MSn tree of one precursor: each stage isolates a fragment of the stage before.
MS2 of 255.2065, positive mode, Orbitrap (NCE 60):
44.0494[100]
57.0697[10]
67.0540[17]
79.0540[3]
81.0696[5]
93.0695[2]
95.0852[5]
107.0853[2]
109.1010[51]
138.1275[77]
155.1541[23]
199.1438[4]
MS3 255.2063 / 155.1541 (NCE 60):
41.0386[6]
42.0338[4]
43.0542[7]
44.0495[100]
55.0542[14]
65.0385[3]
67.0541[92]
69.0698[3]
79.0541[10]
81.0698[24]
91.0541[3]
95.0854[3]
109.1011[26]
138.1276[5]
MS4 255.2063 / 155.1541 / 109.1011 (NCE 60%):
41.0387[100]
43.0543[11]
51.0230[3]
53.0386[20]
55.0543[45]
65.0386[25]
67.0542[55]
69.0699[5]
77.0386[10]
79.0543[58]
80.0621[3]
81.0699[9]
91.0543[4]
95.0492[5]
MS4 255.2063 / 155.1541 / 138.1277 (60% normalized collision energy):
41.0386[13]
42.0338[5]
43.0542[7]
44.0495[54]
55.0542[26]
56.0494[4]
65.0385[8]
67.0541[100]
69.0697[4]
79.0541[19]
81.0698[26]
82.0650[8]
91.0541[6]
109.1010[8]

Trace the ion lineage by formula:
C14H27N2O2+, minus C5H8O2 gives C9H19N2+, minus CH6N2 gives C8H13+
C14H27N2O2+, minus C5H8O2 gives C9H19N2+, minus H3N gives C9H16N+
1. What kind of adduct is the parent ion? [M+H]+
2. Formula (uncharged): C14H26N2O2
3. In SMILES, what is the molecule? CC(C)(C)OC(=O)NC1CCCC12CCNCC2
